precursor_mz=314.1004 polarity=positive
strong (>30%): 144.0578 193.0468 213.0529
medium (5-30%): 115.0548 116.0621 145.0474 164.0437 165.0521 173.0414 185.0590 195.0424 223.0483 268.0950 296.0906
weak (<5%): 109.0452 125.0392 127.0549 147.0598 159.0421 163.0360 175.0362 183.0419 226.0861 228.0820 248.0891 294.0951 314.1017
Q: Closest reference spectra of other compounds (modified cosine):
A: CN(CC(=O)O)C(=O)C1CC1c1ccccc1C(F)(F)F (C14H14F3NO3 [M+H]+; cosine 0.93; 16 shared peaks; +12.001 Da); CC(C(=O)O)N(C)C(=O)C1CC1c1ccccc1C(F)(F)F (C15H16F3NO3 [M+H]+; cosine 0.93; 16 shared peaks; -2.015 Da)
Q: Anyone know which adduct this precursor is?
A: [M+H]+
Q: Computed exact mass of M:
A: 313.0926
Q: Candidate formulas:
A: C8H14F3N7OS (-0.4 ppm), C15H14F3NO3 (+1.7 ppm), C13H13F6NO (+9.6 ppm), C14H16FNO6 (-9.7 ppm); 53 CHNOPSFCl formulas within 10 ppm
Q: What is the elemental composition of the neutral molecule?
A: C15H14F3NO3
Q: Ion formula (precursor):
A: C15H15F3NO3+
Q: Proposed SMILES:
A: O=C(NC1(C(=O)O)CC1)C1CC1c1ccccc1C(F)(F)F
Q: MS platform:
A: Bruker timsTOF Pro 2
Q: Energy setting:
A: 20/40/60 eV combined
Q: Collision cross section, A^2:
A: 162.0
